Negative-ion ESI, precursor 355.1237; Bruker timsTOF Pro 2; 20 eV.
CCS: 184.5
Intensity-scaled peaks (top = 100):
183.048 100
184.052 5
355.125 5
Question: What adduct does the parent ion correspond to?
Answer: [M-H]-
Question: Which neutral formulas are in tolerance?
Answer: C18H20N4O2S (+0.8 ppm), C12H26Cl2N6S (-2.0 ppm), C9H20F4N4O6 (-2.6 ppm), C14H26ClFN2O3S (-7.6 ppm), C15H21ClF4N2O (+8.8 ppm); 82 CHNOPSFCl formulas within 10 ppm
Question: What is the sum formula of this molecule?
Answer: C18H20N4O2S
Question: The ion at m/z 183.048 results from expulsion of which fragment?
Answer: C9H8N4
Question: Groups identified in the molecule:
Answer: sulfonamide, benzene ring
Question: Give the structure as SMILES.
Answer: CC(C)c1ccccc1S(=O)(=O)Nc1cn(Cc2ccccc2)nn1
